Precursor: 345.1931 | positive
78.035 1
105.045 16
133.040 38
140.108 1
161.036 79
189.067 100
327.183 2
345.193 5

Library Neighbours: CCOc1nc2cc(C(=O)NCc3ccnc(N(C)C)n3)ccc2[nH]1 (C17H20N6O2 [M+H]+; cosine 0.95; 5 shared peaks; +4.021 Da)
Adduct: [M+H]+
Candidate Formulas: C17H29ClN2O3 (-2.5 ppm), C18H24N4O3 (+2.9 ppm), C14H30ClFN2O4 (-5.8 ppm), C23H24N2O (-8.8 ppm); 42 CHNOPSFCl formulas within 10 ppm
Formula: C18H24N4O3
Fragments: 189.067 C10H9N2O2+; 161.036 C8H5N2O2+; 133.040 C7H5N2O+; 105.045 C6H5N2+
Name: N-(4,4-diethyl-2-oxopyrrolidin-3-yl)-2-ethoxy-1H-1,3-benzodiazole-5-carboxamide
Smiles: CCOc1nc2cc(C(=O)NC3C(=O)NCC3(CC)CC)ccc2[nH]1
Instrument: Bruker timsTOF Pro 2
Collision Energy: 20/40/60 eV combined
Ccs: 188.5
